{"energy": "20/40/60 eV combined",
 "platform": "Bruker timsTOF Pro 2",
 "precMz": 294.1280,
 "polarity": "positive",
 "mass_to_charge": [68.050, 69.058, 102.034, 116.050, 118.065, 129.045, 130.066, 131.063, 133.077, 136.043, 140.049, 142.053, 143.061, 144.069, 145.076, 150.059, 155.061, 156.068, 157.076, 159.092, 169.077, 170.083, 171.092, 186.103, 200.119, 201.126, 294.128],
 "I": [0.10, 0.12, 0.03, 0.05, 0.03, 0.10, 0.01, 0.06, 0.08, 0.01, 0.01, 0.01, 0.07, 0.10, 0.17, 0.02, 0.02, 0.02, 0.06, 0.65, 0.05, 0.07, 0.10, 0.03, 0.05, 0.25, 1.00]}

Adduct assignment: [M+H]+. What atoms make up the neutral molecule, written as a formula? C14H19N3O2S. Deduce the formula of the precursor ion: C14H20N3O2S+. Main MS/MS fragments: 159.092 C10H11N2+, 145.076 C9H9N2+, 69.058 C4H7N+. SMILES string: CCS(=O)(=O)N1CCCN(c2ccc(C#N)cc2)CC1.
